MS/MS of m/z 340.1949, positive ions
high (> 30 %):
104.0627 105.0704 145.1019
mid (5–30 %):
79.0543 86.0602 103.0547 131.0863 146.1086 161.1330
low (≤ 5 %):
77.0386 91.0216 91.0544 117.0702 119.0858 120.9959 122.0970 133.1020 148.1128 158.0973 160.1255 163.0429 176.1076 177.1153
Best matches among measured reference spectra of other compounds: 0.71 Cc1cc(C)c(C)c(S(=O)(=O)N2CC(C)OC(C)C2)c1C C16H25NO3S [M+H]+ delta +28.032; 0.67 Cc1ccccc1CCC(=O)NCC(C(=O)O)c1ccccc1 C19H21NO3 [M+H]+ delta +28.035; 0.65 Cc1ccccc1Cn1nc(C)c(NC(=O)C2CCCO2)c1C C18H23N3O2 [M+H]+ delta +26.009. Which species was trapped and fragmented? [M+H]+. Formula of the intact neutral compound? C18H29NO3S. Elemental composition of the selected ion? C18H30NO3S+. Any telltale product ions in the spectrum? 77.0386 = phenyl. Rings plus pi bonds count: 5. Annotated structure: CCCS(=O)(=O)C(C)C(=O)NCCc1ccc(C(C)(C)C)cc1. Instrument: Bruker timsTOF Pro 2. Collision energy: 40 eV. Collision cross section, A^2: 185.2.
